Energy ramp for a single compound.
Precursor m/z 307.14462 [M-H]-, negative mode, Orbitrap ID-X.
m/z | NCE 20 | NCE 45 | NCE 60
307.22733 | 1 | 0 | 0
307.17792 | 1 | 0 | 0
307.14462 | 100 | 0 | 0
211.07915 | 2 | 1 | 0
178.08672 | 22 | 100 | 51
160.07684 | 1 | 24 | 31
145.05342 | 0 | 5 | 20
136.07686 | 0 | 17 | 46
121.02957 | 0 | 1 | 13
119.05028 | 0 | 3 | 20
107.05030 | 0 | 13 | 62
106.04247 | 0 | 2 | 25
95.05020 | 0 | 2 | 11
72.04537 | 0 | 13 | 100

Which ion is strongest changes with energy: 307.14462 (C19H19N2O2-) at the low end, 72.04537 (C3H6NO-) at the high end.
Q: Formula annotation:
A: C19H20N2O2
Q: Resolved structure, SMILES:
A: CN(Cc1cccc(O)c1)C(=O)CCc1c[nH]c2ccccc12
